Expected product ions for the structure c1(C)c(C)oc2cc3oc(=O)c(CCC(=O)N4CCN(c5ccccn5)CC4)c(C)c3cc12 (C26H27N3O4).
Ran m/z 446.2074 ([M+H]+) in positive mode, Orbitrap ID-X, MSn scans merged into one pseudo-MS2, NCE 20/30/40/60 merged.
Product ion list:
[446.2063, 16]; [283.0966, 63]; [255.1013, 16]; [243.0514, 10]; [242.0482, 9]; [241.0859, 100]; [213.0910, 35]; [198.0674, 8]; [197.0595, 5]; [185.0960, 7]; [157.0646, 5]; [142.0776, 7]; [141.0697, 7]; [136.0472, 10]; [135.0439, 18]; [129.0697, 9]; [128.0619, 5]; [125.0595, 6]; [77.0385, 4]
